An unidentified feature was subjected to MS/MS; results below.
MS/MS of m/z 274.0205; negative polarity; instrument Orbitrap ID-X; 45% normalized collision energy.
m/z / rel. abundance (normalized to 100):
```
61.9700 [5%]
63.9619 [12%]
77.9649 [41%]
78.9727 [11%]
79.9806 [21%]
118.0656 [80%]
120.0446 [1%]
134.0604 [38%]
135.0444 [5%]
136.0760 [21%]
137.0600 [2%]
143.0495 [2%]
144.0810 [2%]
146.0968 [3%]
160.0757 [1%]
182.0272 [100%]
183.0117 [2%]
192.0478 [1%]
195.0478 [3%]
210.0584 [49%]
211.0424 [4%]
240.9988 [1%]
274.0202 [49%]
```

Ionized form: [M-H]-. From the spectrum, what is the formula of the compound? C10H13NO4S2. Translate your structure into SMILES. Cc1cc2c(cc1S(N)(=O)=O)S(=O)(=O)CCC2. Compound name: meticrane.
